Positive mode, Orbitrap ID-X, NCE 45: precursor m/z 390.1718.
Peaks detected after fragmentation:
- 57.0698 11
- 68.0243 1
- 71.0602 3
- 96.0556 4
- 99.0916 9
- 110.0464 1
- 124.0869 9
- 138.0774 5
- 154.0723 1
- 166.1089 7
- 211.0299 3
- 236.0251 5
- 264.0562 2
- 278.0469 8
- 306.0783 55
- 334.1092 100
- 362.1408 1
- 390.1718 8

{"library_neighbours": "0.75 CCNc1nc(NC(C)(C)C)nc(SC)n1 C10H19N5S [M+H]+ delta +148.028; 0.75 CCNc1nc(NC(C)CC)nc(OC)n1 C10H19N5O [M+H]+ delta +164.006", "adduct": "[M+H]+", "candidate_formulas": "C14H21F6N5O (-1.3 ppm), C15H32ClNO6S (+1.6 ppm), C12H29FN5O4PS (-4.3 ppm), C15H25FN5O4P (+4.4 ppm), C14H27ClF3N5S (+4.5 ppm); 44 CHNOPSFCl formulas within 5 ppm", "formula": "C14H21F6N5O", "fragments": "334.1092 C10H14F6N5O+, 306.0783 C8H10F6N5O+, 166.1089 C7H12N5+, 57.0698 C4H9+", "smiles": "CCC(C)Nc1nc(OC(C(F)(F)F)C(F)(F)F)nc(N(CC)CC)n1"}
